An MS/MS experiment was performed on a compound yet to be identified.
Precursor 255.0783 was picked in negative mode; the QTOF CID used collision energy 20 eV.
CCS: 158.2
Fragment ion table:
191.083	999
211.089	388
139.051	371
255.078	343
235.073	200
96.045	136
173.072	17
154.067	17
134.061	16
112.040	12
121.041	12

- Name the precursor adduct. [M-H]-
- Annotated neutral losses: FH (hydrogen fluoride) to 235.073; CO2 (carbon dioxide) to 211.089
- Based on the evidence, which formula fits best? C11H13FN2O4
- Compound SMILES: Cc1noc(C)c1C(=O)N1CCC(F)(C(=O)O)C1
